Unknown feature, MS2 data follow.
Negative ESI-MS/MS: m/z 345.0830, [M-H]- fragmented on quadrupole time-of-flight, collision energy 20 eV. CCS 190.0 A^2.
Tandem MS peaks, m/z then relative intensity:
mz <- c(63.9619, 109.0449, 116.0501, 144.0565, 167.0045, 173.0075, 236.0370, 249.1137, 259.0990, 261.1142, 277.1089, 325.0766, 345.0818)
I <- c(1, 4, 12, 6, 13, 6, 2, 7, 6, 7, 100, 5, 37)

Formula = C16H15FN4O2S
Smiles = c1cccc(F)c1CS(=O)(=O)NCc1ccc(-n2cccn2)nc1
